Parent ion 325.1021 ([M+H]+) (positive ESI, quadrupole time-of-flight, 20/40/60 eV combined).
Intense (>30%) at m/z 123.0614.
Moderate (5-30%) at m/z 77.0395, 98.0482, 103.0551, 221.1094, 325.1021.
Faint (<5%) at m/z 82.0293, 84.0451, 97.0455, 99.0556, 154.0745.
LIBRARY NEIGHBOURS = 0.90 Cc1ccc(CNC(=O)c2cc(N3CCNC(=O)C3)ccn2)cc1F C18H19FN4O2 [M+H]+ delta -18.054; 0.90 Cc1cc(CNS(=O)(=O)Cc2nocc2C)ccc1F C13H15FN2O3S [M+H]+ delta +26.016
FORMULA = C15H17FN2O3S
PRECURSOR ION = C15H18FN2O3S+
SMILES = Cc1cc(NC(=O)C(C)S(=O)Cc2ccc(C)c(F)c2)on1
